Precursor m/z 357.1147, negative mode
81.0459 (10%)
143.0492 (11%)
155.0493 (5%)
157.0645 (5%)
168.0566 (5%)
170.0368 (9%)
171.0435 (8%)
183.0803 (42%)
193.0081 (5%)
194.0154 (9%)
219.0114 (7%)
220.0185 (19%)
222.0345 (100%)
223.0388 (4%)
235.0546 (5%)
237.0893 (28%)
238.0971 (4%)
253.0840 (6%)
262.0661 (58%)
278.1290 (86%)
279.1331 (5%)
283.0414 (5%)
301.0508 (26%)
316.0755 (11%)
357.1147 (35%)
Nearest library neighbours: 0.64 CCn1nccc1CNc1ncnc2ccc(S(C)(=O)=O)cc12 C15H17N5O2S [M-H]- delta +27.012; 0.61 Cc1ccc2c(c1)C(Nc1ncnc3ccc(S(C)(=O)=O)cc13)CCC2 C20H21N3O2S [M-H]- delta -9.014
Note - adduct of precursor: [M-H]-
Computed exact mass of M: 358.1212
Formula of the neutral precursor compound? C16H18N6O2S
What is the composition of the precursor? C16H17N6O2S-
Any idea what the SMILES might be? Cc1nnc(CNc2ncnc3ccc(S(C)(=O)=O)cc23)n1C1CC1
Instrument: Bruker timsTOF Pro 2
Energy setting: 40 eV
Collision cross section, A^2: 185.2
